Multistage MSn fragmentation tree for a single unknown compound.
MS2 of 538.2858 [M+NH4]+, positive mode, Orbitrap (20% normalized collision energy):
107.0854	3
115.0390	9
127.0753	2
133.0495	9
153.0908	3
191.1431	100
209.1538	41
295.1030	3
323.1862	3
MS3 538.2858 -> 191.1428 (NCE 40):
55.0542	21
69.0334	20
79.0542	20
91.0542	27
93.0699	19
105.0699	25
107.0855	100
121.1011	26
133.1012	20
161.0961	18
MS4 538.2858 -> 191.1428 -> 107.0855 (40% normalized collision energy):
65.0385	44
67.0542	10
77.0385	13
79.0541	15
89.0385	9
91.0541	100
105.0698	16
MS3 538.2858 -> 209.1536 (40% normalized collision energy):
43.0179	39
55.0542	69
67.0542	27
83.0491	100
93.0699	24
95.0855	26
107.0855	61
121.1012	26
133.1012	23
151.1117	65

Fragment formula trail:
C24H44NO12+ -(C11H25NO11)-> C13H19O+ -(C5H8O)-> C8H11+
C24H44NO12+ -(C11H23NO10)-> C13H21O2+
Formula	C24H40O12
Np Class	Terpenoids > Apocarotenoids > Megastigmanes
Smiles	C1(=O)CC(C)C(O)(C=CC(C)OC2OC(COC3OCC(O)C(O)C3O)C(O)C(O)C2O)C(C)(C)C1
Reported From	Alangium platanifolium
